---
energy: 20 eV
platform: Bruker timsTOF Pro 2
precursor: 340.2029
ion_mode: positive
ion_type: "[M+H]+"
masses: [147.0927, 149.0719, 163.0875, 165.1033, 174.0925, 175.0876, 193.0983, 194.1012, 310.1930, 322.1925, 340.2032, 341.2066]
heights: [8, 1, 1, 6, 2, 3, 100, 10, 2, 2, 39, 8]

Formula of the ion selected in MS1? C20H26N3O2+. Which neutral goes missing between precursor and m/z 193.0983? C10H13N. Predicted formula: C20H25N3O2. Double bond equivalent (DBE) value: 10. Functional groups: amide, benzene ring, pyrazole. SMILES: CC1c2ccccc2CCN1C(=O)c1cn(C)nc1C1CCOCC1.
